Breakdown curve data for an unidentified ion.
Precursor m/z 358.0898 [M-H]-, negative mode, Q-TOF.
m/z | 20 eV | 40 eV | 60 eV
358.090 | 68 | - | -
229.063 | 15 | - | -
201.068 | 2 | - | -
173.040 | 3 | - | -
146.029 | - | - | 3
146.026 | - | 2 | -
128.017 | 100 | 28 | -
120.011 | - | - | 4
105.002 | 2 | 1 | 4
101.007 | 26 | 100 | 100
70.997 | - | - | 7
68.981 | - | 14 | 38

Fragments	128.017 C5H6NOS-, 68.981 C3HS-
Formula	C14H21N3O4S2
Smiles	C1CC(NC(=O)c2scnc2COC)CCN1S(=O)(=O)C1CC1
